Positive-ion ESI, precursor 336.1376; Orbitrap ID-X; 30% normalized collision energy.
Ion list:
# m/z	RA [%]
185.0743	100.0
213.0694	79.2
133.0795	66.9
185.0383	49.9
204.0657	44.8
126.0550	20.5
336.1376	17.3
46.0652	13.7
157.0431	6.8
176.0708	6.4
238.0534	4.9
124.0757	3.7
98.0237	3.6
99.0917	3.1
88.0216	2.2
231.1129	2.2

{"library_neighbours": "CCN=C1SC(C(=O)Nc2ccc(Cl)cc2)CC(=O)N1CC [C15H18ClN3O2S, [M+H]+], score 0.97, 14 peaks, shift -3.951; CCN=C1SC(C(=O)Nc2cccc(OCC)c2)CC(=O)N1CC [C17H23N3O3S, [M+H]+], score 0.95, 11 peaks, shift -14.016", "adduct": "[M+H]+", "neutral_mass": "335.1304", "candidate_formulas": "C16H21N3O3S (-0.1 ppm), C16H19ClFN5 (-2.9 ppm), C11H21F4N3O2S (+3.8 ppm); 30 CHNOPSFCl formulas within 5 ppm", "formula": "C16H21N3O3S", "fragments": "213.0694 C9H13N2O2S+, 185.0743 C8H13N2OS+, 133.0795 C5H13N2S+", "name": "3-ethyl-2-(ethylimino)-N-(2-methoxyphenyl)-4-oxo-1,3-thiazinane-6-carboxamide", "smiles": "O=C(Nc1ccccc1OC)C1CC(=O)N(CC)C(=NCC)S1"}
